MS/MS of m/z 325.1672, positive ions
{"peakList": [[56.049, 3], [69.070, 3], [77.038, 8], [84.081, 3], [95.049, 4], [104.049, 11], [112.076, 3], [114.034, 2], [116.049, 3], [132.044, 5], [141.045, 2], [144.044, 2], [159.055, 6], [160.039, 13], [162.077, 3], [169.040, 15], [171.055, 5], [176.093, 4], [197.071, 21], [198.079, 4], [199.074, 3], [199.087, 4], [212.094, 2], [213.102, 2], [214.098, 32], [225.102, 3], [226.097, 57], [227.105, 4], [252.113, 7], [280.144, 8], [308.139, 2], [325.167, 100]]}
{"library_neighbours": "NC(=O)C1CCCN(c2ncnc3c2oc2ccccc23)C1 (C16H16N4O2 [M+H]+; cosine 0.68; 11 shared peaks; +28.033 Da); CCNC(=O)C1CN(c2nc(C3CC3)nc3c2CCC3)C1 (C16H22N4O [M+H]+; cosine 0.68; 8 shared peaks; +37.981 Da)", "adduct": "[M+H]+", "formula": "C18H20N4O2", "fragments": "226.097 C13H12N3O+; 214.098 C12H12N3O+; 197.071 C12H9N2O+", "diagnostic_ions": "84.081 = tetrahydropyridinium (piperidine type), 77.038 = phenyl", "groups": "amide, benzene ring, piperidine, furan, pyrimidine", "smiles": "CCc1nc(N2CCC(C(N)=O)CC2)c2oc3ccccc3c2n1", "instrument": "Orbitrap ID-X, MSn scans merged into one pseudo-MS2", "collision_energy": "stepped or merged NCE 20/40/60"}
